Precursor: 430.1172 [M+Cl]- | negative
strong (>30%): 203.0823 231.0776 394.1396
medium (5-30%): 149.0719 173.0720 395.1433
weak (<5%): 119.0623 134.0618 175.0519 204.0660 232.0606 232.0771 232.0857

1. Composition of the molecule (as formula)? C21H21N3O5
2. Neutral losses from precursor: ClH (hydrogen chloride) to 394.1396
3. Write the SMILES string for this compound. O=C(Nc1cnc2c(c1)COCC2)C1CC(=O)N(c2ccc3c(c2)OCCO3)C1
4. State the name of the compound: 1-(2,3-dihydro-1,4-benzodioxin-6-yl)-5-oxo-N-{5H,7H,8H-pyrano[4,3-b]pyridin-3-yl}pyrrolidine-3-carboxamide
5. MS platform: Bruker timsTOF Pro 2
6. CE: stepped 20/40/60 eV
7. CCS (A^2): 279.9
